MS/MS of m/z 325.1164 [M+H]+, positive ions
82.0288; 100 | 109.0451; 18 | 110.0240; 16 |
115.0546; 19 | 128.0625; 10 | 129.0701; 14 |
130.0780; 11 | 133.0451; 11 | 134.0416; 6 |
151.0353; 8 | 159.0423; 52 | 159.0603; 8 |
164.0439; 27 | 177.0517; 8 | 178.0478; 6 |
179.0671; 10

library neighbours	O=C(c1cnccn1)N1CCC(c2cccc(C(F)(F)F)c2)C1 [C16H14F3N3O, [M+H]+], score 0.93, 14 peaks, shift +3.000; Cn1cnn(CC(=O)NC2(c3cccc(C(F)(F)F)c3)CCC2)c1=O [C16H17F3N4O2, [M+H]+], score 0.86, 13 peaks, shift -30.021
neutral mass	324.1086
formula	C16H15F3N2O2
fragments	159.0423 C8H6F3+; 115.0546 C9H7+; 82.0288 C4H4NO+
rdbe	9
groups	amide; benzene ring; pyrrolidine; trifluoromethyl
smiles	Cc1cc(C(=O)N2CCC(c3cccc(C(F)(F)F)c3)C2)on1
name	3-methyl-5-{3-[3-(trifluoromethyl)phenyl]pyrrolidine-1-carbonyl}-1,2-oxazole
instrument	Bruker timsTOF Pro 2
collision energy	60 eV
ccs	173.8
